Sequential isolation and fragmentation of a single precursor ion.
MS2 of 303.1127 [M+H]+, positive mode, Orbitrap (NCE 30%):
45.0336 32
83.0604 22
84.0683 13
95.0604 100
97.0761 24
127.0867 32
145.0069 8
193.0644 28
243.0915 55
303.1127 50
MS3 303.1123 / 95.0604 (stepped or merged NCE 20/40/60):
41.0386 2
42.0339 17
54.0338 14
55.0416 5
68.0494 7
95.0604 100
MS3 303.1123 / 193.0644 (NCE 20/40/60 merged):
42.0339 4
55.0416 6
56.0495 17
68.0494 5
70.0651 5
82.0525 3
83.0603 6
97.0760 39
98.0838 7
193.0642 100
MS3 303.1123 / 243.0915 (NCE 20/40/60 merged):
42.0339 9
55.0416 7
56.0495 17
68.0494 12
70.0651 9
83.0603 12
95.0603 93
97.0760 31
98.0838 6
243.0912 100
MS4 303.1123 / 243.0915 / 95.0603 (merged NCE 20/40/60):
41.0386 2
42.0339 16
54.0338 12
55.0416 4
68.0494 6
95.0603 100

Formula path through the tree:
C11H19N4O4S+, minus C6H12N2O4S gives C5H7N2+
C11H19N4O4S+, minus C5H6N2O gives C6H13N2O3S+
C11H19N4O4S+, minus C2H4O2 gives C9H15N4O2S+, minus C4H8N2O2S gives C5H7N2+
1. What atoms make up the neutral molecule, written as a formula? C11H18N4O4S
2. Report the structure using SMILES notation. COCC(=O)N1CCN(S(=O)(=O)c2cn(C)cn2)CC1
